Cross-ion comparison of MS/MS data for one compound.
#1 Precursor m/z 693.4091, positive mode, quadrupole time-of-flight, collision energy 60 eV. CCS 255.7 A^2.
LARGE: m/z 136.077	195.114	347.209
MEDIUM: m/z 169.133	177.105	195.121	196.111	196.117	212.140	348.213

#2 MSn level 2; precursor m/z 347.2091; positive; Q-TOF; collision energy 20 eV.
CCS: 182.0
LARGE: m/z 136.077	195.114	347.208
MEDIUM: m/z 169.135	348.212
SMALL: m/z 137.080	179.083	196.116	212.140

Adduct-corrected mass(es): 346.2009 from 693.4091 as [2M+H]+; 346.2018 from 347.2091 as [M+H]+.
FORMULA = C18H26N4O3
FRAGMENTS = from the [M+H]+ precursor, 212.140 C10H18N3O2+; 195.114 C10H15N2O2+; 169.135 C9H17N2O+; 136.077 C8H10NO+
SMILES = COc1cnccc1C(C)NC(=O)N1CCC(N2CCCC2=O)CC1
